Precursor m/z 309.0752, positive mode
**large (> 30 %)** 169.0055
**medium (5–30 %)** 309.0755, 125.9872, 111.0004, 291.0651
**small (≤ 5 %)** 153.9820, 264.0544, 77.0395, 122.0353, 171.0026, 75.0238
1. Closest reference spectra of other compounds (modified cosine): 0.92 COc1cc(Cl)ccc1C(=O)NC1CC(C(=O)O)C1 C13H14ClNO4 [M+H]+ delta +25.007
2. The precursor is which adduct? [M+H]+
3. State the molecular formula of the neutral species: C13H13ClN4O3
4. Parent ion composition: C13H14ClN4O3+
5. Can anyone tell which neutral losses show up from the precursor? H2O (water) to 291.0651, CH3NO (formamide (or NH3 + CO)) to 264.0544
6. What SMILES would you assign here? COc1cc(Cl)ccc1C(=O)Nc1ccn(CC(N)=O)n1
7. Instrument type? Bruker timsTOF Pro 2
8. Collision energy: 20/40/60 eV combined
9. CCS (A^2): 171.7
